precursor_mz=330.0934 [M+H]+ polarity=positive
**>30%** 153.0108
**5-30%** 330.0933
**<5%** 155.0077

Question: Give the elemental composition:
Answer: C15H20ClNO3S
Question: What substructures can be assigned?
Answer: amide, sulfone, benzene ring, aryl chloride
Question: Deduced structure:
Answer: Cc1cc(C(=O)NC2CCCCC2S(C)(=O)=O)ccc1Cl
Question: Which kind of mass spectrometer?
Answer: Bruker timsTOF Pro 2
Question: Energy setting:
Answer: 20 eV
Question: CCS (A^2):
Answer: 174.8
